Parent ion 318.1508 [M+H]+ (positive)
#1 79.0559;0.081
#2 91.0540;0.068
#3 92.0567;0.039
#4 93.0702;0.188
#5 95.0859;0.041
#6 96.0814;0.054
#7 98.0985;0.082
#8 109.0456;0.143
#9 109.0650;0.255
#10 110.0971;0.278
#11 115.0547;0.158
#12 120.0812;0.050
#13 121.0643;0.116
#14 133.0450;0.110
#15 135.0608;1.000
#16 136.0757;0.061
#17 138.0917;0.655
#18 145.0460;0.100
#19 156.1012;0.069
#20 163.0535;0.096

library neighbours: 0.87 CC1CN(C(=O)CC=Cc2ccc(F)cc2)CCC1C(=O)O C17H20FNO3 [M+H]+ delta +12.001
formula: C18H20FNO3
precursor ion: C18H21FNO3+
fragments: 138.0917 C8H12NO+; 135.0608 C9H8F+; 110.0971 C7H12N+; 109.0650 C7H9O+; 93.0702 C7H9+
diagnostic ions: 109.0456 = fluorobenzyl
smiles: O=C(O)C1CC12CCN(C(=O)CC=Cc1ccc(F)cc1)CC2
name: 6-[4-(4-fluorophenyl)but-3-enoyl]-6-azaspiro[2.5]octane-1-carboxylic acid
instrument: Bruker timsTOF Pro 2
collision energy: 40 eV
ccs: 180.9
